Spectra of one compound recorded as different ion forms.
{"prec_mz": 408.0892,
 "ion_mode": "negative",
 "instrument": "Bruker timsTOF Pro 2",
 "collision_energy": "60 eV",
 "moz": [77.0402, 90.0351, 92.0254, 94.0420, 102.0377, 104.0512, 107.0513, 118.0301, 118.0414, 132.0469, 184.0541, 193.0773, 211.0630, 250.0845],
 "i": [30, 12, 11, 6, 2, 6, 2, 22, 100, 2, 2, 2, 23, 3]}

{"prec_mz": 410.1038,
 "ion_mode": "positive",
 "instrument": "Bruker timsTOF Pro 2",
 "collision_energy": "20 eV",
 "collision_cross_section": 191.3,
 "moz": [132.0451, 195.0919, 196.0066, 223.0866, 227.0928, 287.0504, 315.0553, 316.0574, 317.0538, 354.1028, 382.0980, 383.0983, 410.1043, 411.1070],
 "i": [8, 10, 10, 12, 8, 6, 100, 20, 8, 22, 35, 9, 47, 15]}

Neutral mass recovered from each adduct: 409.0965 from 408.0892 as [M-H]-; 409.0965 from 410.1038 as [M+H]+.
Q: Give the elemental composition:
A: C18H15N7O3S
Q: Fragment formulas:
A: from the [M+H]+ precursor, 315.0553 C14H11N4O3S+, 196.0066 C8H6NO3S+, 132.0451 C8H6NO+
Q: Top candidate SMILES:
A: n1nc2ccccc2n1CC(=O)Nc1ccc(S(=O)(=O)Nc2ncccn2)cc1
